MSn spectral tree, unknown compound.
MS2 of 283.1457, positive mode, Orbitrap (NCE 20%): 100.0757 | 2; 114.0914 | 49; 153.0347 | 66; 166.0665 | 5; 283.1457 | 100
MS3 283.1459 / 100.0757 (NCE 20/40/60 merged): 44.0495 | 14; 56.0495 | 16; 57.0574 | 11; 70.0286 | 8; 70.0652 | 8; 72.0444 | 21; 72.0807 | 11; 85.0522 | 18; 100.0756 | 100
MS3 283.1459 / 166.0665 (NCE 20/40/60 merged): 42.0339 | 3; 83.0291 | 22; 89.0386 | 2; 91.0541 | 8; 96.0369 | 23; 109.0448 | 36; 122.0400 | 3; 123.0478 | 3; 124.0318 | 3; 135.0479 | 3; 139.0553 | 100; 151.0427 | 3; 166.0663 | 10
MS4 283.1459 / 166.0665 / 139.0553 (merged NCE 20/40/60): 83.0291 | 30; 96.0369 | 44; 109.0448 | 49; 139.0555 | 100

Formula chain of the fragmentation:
C14H20FN2O3+, minus C9H10FNO2 gives C5H10NO+
C14H20FN2O3+, minus C5H11NO2 gives C9H9FNO+, minus CHN gives C8H8FO+
Q: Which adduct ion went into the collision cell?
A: [M+H]+
Q: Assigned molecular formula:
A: C14H19FN2O3
Q: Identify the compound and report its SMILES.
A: C(=O)(NCC1CN(C)CCO1)c1cc(F)ccc1OC
